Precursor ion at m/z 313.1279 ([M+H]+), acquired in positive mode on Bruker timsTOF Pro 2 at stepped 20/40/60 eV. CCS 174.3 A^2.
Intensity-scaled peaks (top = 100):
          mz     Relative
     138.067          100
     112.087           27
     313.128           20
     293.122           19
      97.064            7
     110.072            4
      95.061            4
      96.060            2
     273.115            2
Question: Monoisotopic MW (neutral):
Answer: 312.1198
Question: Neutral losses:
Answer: FH (hydrogen fluoride) to 293.122
Question: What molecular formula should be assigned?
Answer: C14H15F3N4O
Question: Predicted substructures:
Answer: urea; benzene ring; pyrazole; aryl fluoride
Question: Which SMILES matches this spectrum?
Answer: Cc1cc(NC(=O)NCC(F)(F)c2ccc(F)cc2)n(C)n1
